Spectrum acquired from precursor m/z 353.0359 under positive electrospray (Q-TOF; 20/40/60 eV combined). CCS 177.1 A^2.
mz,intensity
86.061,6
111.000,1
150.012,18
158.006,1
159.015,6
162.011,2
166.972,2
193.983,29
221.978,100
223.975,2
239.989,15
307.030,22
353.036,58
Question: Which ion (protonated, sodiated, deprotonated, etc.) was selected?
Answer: [M+H]+
Question: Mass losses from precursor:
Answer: CH2O2 (formic acid (or H2O + CO)) to 307.030
Question: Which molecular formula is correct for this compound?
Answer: C15H13ClN2O4S
Question: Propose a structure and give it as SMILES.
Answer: O=C(O)C1CN(C(=O)c2csc(-c3ccc(Cl)cc3)n2)CCO1
